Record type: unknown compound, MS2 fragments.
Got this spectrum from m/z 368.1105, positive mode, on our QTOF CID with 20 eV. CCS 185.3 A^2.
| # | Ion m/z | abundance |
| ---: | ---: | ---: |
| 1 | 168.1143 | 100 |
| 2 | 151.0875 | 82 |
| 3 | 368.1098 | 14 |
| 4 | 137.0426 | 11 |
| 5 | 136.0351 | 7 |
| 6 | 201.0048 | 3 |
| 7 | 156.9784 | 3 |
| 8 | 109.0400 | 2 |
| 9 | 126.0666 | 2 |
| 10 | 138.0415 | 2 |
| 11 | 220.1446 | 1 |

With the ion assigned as [M+H]+, the free molecule has mass 368.1105 - 1.0073 = 367.1032.
10 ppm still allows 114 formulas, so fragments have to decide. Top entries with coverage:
C13H22NO9P 0.0 ppm, 100%
C13H22FN3O4S2 -1.0 ppm, 100%
C12H18FN3O9 +1.4 ppm, 100%
C16H21N3O3S2 +2.2 ppm, 100%
Coverage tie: C16H21N3O3S2 and C13H22NO9P. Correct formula C16H21N3O3S2, mass error +2.2 ppm, RDBE 8.
Subformula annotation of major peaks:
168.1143 C8H14N3O+, loss of C8H8O2S2
151.0875 C8H11N2O+, loss of C8H11NO2S2
137.0426 C8H9S+, loss of C8H13N3O3S
136.0351 C8H8S+, loss of C8H14N3O3S
Candidate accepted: Cc1cc(C(=O)NC2CC(C)S(=O)(=O)c3sccc32)nn1C(C)C, C16H21N3O3S2.
